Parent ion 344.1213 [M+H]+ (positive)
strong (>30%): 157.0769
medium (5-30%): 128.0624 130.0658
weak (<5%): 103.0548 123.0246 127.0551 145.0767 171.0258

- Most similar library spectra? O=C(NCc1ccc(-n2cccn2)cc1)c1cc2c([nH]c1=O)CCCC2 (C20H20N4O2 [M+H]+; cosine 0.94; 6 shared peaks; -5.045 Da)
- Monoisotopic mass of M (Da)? 343.1132
- State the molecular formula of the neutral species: C18H15F2N3O2
- Report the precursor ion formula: C18H16F2N3O2+
- Formula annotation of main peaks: 171.0258 C8H5F2O2+
- Structure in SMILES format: O=C(NCc1ccc(-n2cccn2)cc1)c1ccccc1OC(F)F
- MS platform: Bruker timsTOF Pro 2
- CE: 40 eV
- CCS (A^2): 179.0
